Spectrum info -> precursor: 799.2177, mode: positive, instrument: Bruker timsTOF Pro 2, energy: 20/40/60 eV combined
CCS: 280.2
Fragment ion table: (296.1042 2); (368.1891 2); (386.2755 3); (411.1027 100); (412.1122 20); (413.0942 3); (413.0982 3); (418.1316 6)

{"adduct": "[2M+Na]+", "formula": "C17H20N6OS2", "precursor_ion": "C34H40N12NaO2S4+"}
